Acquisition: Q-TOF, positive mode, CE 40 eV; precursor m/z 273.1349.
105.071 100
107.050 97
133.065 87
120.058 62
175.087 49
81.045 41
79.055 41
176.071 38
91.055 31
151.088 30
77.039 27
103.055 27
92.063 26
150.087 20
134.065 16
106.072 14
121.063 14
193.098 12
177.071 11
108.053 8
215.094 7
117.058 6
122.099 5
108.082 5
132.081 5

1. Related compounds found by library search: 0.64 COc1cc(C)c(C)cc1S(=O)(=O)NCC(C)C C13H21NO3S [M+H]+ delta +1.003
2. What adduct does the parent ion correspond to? [M+H-CH3OH]+
3. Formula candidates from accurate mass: C15H20N4O3 (+1.0 ppm), C10H23F3N4OS (-2.1 ppm), C13H25N2O4P (-4.5 ppm), C11H16N10O (+9.8 ppm), C15H25FO3S (+9.8 ppm); 21 CHNOPSFCl formulas within 10 ppm
4. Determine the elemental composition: C15H20N4O3
5. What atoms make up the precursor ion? C14H17N4O2+
6. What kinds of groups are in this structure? methoxy, urea, pyrrolidine, furan, pyrazole
7. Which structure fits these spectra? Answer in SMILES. COCc1ccc(C2CCCN2C(=O)NCc2cc[nH]n2)o1
